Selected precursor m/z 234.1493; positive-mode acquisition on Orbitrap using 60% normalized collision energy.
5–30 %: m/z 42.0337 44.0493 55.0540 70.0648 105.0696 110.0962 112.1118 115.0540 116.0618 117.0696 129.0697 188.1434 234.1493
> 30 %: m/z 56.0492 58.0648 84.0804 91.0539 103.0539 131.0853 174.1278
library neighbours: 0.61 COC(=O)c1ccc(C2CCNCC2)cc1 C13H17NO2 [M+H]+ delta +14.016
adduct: [M+H]+
formula: C14H19NO2
fragments: 174.1278 C12H16N+, 131.0853 C10H11+, 103.0539 C8H7+, 91.0539 C7H7+, 84.0804 C5H10N+, 70.0648 C4H8N+, 58.0648 C3H8N+, 56.0492 C3H6N+
smiles: CCN1CCC(C(=O)O)(c2ccccc2)CC1
